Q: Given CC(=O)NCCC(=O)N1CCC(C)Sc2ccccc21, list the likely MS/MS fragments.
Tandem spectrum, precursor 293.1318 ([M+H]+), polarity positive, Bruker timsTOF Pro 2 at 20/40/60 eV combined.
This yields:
180.085 [1.00] [C10H14NS+] 114.056 [0.40] [C5H8NO2+] 138.038 [0.27] [C7H8NS+] 293.133 [0.13] [C15H21N2O2S+] 234.096 [0.13] [C13H16NOS+] 94.066 [0.13] [C6H8N+] 72.045 [0.07] [C3H6NO+] 136.022 [0.06] [C7H6NS+] 251.122 [0.05] [C13H19N2OS+] 124.022 [0.03] [C6H6NS+] 164.017 [0.02] [C8H6NOS+]
